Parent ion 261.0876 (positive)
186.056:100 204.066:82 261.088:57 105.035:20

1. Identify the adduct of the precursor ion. [M+H]+
2. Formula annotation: C13H12N2O4
3. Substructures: ester; amide; benzene ring
4. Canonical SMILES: c1ccccc1-c1onc(C)c1C(=O)OCC(N)=O
5. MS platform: Bruker timsTOF Pro 2
6. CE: 20 eV
7. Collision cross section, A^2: 156.7
